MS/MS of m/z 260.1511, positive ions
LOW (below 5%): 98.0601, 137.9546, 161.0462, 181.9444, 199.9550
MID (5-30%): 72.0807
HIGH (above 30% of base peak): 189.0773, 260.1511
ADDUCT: [M+H]+
CANDIDATE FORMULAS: C13H17N5O (+2.0 ppm), C10H18FN5O2 (-2.4 ppm), C13H25NS2 (+3.8 ppm), C11H22N3O2P (-4.4 ppm)
FORMULA: C13H17N5O
PRECURSOR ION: C13H18N5O+
FRAGMENTS: 189.0773 C9H9N4O+, 98.0601 C5H8NO+, 72.0807 C4H10N+
NEUTRAL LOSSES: C4H9N (pyrrolidine) to 189.0773
SMILES: CCn1cc(-c2[nH]ncc2C(=O)N2CCCC2)cn1
INSTRUMENT: Orbitrap ID-X
COLLISION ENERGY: NCE 20
